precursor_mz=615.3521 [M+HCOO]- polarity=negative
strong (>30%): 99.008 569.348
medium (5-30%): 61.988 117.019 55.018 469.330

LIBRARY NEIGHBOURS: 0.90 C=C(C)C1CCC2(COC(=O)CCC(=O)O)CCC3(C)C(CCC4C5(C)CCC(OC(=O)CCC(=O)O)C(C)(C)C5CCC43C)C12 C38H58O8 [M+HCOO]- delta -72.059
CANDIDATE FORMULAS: C35H51FO3S (-0.7 ppm), C34H50O7 (-3.1 ppm), C25H46F4N6O4 (+3.9 ppm); 92 CHNOPSFCl formulas within 5 ppm
FORMULA: C34H50O7
PRECURSOR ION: C35H51O9-
FRAGMENTS: 569.348 C34H49O7-, 469.330 C30H45O4-, 117.019 C4H5O4-, 99.008 C4H3O3-, 55.018 C3H3O-
CLASS: Triterpenoids
SMILES: CC1(C(=O)O)CCC2(C)CCC3(C)C(=CC(=O)C4C5(C)CCC(OC(=O)CCC(=O)O)C(C)(C)C5CCC43C)C2C1
NAME: carbenoxolone
INSTRUMENT: Orbitrap ID-X
COLLISION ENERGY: merged NCE 15/20/60
